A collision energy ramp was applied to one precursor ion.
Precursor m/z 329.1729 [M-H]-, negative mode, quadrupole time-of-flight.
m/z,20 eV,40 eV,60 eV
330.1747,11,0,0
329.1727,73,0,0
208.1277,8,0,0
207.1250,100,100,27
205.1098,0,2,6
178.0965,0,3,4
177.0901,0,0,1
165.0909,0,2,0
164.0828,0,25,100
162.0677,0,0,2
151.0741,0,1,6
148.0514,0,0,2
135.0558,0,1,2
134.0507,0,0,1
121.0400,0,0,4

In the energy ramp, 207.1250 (C10H15N4O-) starts as the base peak and 164.0828 (C8H10N3O-) ends as it.
fragments	207.1250 C10H15N4O-, 164.0828 C8H10N3O-
formula	C16H22N6O2
smiles	CN(C)c1nc(O)cc(C2CCN(C(=O)Cc3ccn(C)n3)C2)n1
